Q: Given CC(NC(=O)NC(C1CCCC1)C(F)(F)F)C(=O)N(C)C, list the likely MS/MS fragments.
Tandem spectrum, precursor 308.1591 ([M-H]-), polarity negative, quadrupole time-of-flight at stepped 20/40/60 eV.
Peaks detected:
strong (>30%): 308.1605 288.1539 146.0790 141.0671 94.0664
medium (5-30%): 263.1020 238.1571 92.0512 68.9962
weak (<5%): 172.0570 168.0691 106.0663
